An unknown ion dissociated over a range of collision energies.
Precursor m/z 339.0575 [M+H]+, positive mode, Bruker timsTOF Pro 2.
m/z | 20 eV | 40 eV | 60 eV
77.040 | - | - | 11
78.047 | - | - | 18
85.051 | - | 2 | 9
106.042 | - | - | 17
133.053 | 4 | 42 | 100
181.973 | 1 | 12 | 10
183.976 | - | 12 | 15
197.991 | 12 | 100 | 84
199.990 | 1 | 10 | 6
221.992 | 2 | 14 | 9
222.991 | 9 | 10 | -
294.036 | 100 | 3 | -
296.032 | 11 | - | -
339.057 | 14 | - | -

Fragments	294.036 C11H13BrN5+; 221.992 C10H9BrN+; 197.991 C8H9BrN+; 183.976 C7H7BrN+; 181.973 C8H7Br+; 78.047 C6H6+; 77.040 C6H5+
Formula	C12H15BrN6O
Smiles	CN(Cc1nnn(C)n1)C(C(N)=O)c1cccc(Br)c1
